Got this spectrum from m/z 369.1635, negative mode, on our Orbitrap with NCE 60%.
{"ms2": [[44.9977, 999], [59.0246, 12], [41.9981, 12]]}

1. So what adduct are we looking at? [M+HCOO]-
2. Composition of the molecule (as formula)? C17H22F2N2O2
3. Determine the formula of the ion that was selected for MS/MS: C18H23F2N2O4-
4. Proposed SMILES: O=C(NCC1CCOc2ccccc21)NC1CCC(F)(F)CC1
